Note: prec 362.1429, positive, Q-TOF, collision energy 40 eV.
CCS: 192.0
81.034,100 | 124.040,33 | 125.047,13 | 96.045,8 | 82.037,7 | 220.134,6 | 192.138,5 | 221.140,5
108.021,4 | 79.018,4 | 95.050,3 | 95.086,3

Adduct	[M+H]+
Formula	C19H23NO4S
Fragments	220.134 C13H18NO2+; 192.138 C12H18NO+; 124.040 C6H6NO2+; 96.045 C5H6NO+; 81.034 C5H5O+
Smiles	C1(NC(=O)c2ccc(CS(=O)(=O)c3ccccc3)o2)CCCCCC1
